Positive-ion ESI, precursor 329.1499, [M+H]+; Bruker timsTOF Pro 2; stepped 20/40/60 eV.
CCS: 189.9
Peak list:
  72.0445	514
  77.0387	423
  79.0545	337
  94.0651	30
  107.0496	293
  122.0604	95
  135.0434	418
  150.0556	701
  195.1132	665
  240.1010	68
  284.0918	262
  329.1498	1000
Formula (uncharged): C18H20N2O4. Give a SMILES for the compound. COc1cc(C(=O)N(C)C)ccc1NC(=O)C1CC1c1ccco1.
